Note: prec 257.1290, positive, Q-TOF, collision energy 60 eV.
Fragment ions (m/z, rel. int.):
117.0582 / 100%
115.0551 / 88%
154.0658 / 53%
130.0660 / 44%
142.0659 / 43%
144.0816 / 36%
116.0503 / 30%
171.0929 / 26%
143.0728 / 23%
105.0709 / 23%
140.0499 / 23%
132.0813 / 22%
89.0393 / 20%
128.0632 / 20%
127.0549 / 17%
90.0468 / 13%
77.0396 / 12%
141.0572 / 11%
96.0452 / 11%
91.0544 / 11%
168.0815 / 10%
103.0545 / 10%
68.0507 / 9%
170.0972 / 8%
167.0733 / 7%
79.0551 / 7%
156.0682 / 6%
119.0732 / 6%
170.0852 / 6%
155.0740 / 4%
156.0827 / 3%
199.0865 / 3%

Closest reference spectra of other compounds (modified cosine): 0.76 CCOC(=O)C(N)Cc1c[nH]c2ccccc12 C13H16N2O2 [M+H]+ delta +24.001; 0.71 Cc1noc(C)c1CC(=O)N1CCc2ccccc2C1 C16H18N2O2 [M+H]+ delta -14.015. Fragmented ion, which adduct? [M+H]+. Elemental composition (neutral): C15H16N2O2. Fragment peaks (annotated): 171.0929 C11H11N2+; 144.0816 C10H10N+; 143.0728 C10H9N+; 142.0659 C10H8N+; 130.0660 C9H8N+; 117.0582 C8H7N+; 116.0503 C8H6N+; 115.0551 C9H7+. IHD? 9. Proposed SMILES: Cc1nc(C)c(C(=O)N2CCc3c(C)cccc32)o1.
